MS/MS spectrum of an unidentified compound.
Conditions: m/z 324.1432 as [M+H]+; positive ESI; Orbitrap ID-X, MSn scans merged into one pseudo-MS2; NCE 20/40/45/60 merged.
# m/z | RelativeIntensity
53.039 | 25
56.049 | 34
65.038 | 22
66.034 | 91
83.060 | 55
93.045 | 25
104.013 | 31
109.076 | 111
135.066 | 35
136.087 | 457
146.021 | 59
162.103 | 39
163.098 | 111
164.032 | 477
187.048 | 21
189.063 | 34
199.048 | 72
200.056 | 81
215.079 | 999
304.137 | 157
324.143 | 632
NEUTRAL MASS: 323.1358
NEUTRAL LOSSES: FH (hydrogen fluoride) to 304.137
FORMULA: C15H16F3N5
RDBE: 9
SMILES: Cc1cncnc1N1CCN(c2ccc(C(F)(F)F)cn2)CC1
